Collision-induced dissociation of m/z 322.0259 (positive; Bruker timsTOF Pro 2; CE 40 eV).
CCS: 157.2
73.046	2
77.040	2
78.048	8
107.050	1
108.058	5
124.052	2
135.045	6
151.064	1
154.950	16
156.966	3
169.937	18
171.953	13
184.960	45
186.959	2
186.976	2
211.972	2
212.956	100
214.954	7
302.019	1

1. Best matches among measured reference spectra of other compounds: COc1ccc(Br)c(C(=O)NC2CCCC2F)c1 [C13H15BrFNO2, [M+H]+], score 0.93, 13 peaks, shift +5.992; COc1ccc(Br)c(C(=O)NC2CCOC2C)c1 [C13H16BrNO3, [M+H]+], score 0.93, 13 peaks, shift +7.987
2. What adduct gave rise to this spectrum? [M+H]+
3. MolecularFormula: C12H14BrF2NO2
4. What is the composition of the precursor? C12H15BrF2NO2+
5. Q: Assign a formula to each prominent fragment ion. 212.956 C8H6BrO2+, 135.045 C8H7O2+
6. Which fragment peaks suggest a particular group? 135.045 = methylenedioxybenzyl or methoxybenzoyl
7. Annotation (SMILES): CCC(NC(=O)c1cc(OC)ccc1Br)C(F)F
